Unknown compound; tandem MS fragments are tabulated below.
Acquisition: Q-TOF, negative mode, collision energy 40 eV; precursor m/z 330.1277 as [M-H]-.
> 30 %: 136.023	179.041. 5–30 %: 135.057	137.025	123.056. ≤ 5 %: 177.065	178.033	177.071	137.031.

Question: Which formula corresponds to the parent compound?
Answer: C17H21N3O2S
Question: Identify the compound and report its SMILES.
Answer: CSc1ccc(CNC(=O)CCc2c(C)nc(=O)[nH]c2C)cc1
